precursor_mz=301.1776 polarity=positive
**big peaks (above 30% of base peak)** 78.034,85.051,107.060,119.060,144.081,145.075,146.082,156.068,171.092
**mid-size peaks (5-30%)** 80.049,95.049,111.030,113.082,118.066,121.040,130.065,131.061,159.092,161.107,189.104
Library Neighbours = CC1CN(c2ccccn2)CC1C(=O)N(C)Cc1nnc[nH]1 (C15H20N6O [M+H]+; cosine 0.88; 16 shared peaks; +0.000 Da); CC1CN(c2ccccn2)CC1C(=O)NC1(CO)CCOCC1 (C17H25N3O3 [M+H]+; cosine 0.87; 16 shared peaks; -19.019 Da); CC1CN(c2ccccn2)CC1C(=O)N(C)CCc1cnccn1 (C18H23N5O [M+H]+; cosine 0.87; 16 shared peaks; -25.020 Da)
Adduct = [M+H]+
Neutral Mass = 300.1699
Formula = C15H20N6O
Fragments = 171.092 C11H11N2+, 107.060 C6H7N2+, 78.034 C5H4N+
Smiles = CCn1cnnc1NC(=O)C1CN(c2ccccn2)CC1C
Name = (3S,4S)-N-(4-ethyl-4H-1,2,4-triazol-3-yl)-4-methyl-1-(pyridin-2-yl)pyrrolidine-3-carboxamide
Instrument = Bruker timsTOF Pro 2
Collision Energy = 60 eV
Ccs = 174.7
